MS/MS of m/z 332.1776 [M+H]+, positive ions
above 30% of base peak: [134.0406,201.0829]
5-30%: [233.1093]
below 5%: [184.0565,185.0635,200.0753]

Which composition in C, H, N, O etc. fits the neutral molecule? C18H22FN3O2
Formula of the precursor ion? C18H23FN3O2+
Annotate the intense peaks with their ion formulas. 233.1093 C13H14FN2O+, 201.0829 C12H10FN2+, 200.0753 C12H9FN2+, 184.0565 C12H7FN+, 134.0406 C8H5FN+
Give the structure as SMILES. COC1CC(C(=O)N2CCCC2)N(Cc2ccc(F)cc2C#N)C1
MS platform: Bruker timsTOF Pro 2
Which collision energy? 40 eV
Collision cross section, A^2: 174.2
